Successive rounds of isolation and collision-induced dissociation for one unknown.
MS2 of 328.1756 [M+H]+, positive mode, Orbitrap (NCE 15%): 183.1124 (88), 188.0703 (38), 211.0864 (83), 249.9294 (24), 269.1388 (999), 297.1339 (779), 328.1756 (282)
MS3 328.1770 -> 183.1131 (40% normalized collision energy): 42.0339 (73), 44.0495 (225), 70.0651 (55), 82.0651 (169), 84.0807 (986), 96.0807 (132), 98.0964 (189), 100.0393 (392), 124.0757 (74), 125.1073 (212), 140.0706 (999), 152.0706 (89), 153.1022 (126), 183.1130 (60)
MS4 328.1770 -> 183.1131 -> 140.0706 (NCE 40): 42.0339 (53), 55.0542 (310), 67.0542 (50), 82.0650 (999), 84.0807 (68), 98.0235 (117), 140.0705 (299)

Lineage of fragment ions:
C17H22N5O2+ -(C8H7N3)-> C9H15N2O2+ -(C2H5N)-> C7H10NO2+
Q: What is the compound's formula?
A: C17H21N5O2
Q: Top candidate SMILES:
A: CNC(=O)C1CCCCN1C(=O)Cn1cnc(-c2ccccc2)n1
